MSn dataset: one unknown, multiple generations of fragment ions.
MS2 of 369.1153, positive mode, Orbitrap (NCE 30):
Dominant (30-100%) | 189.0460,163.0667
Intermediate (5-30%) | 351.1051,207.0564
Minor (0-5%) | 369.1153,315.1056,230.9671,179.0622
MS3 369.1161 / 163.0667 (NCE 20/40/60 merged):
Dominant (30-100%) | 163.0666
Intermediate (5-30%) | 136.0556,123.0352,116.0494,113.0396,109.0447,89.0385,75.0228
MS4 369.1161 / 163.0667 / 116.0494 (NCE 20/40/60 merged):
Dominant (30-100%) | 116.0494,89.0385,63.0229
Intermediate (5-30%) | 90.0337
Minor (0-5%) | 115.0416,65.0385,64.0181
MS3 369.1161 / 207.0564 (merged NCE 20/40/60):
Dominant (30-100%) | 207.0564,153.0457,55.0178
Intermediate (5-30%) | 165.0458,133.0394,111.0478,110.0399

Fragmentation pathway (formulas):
C19H15F2N4O2+, minus C10H7FN2O2 gives C9H8FN2+, minus CH2FN gives C8H6N+
C19H15F2N4O2+, minus C9H7FN2 gives C10H8FN2O2+
1. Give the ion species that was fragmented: [M+H]+
2. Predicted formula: C19H14F2N4O2
3. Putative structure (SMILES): C=CC(=O)Nc1cc(NC(=O)c2cnn(-c3ccccc3F)c2)ccc1F
